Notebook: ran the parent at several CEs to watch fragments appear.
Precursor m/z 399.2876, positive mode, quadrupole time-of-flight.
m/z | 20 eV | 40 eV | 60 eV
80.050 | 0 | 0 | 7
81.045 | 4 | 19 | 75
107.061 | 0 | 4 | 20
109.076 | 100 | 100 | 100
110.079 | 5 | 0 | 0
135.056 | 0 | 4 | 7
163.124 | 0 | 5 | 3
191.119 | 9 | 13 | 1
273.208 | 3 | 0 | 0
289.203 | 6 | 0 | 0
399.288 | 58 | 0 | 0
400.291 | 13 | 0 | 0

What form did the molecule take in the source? [M+H]+
For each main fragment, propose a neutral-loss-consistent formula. 191.119 C11H15N2O+; 109.076 C6H9N2+; 107.061 C6H7N2+; 81.045 C4H5N2+
Give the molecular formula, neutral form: C22H34N6O
Predicted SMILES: CCn1cc(CN2CCCN(C(=O)c3cnn(CC(C)C)c3C3CC3)CC2)cn1
